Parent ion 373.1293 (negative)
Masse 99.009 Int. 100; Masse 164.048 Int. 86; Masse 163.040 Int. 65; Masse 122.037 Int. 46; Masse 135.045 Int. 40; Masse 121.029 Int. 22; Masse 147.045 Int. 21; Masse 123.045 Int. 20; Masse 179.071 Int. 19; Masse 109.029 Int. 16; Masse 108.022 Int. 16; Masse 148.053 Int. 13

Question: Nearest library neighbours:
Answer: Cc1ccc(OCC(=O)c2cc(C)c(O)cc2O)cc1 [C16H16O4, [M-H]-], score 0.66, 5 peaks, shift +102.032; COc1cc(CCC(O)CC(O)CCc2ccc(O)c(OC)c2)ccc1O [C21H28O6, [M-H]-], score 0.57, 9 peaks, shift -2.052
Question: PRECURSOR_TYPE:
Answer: [M-H]-
Question: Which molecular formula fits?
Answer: C20H22O7
Question: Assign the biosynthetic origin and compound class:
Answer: Shikimates and Phenylpropanoids / Lignans / Dibenzylbutyrolactone lignans
Question: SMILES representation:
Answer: COc1cc(CC2COC(=O)C2(O)Cc2ccc(O)c(OC)c2)ccc1O
Question: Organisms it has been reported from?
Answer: Wikstroemia indica, Trachelospermum axillare, Bupleurum salicifolium and others
Question: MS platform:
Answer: Orbitrap ID-X
Question: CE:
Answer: NCE 60%
